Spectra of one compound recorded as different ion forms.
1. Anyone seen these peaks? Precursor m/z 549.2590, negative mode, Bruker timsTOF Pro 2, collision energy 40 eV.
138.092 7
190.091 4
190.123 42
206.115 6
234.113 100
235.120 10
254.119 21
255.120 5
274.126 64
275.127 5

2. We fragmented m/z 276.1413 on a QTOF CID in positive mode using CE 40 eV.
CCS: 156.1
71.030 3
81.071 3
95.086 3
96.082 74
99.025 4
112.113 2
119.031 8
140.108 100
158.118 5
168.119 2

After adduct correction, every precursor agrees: 275.1331 from 549.2590 as [2M-H]-, 275.1340 from 276.1413 as [M+H]+.
{"formula": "C13H19F2NO3", "fragments": "from the [2M-H]- precursor, 274.126 C13H18F2NO3-, 254.119 C13H17FNO3-, 234.113 C13H16NO3-, 190.123 C12H16NO-, 138.092 C8H12NO-", "smiles": "CC1C(C(=O)N2CCCC(CCC(=O)O)C2)C1(F)F"}
